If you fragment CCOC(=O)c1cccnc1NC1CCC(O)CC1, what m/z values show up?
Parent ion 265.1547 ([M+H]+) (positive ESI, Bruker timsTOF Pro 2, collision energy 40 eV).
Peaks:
mz,intensity,formula
79.0542,10,C6H7+
81.0701,19,C6H9+
93.0450,25,C5H5N2+
121.0403,100,C6H5N2O+
139.0510,14,C6H7N2O2+
167.0824,5,C8H11N2O2+
